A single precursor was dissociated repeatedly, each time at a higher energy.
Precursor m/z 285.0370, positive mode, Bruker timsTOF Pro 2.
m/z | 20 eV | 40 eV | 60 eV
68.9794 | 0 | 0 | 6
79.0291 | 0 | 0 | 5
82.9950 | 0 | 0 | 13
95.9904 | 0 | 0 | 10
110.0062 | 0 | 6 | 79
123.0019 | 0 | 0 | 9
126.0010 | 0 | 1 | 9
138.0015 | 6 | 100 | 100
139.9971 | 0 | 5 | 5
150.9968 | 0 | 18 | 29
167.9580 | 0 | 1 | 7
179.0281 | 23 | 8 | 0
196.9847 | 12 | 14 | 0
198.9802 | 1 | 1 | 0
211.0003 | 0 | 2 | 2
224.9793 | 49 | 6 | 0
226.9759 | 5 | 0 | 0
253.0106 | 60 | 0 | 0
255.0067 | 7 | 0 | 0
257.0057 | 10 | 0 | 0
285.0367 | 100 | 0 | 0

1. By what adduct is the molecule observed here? [M+H]+
2. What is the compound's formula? C11H12N2O3S2
3. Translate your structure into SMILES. CCn1c(SCC(=O)OC)nc2ccsc2c1=O
